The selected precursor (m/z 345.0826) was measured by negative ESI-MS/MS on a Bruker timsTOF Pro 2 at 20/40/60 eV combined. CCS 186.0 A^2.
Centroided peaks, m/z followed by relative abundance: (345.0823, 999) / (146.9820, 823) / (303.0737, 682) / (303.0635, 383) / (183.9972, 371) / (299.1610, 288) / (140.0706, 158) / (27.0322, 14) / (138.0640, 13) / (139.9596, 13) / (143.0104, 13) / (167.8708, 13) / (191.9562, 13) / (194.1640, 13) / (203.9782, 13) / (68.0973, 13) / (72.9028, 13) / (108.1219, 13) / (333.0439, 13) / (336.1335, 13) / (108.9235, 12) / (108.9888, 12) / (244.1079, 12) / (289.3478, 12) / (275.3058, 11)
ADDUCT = [M-H]-
NEUTRAL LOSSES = C2H2O (ketene) to 303.0737
FORMULA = C15H17ClF2N2O3
GROUPS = amide, alcohol, benzene ring, piperidine, aryl fluoride, aryl chloride
SMILES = CC(=O)N1CCCC(O)(C(=O)NCc2cc(F)c(Cl)cc2F)C1
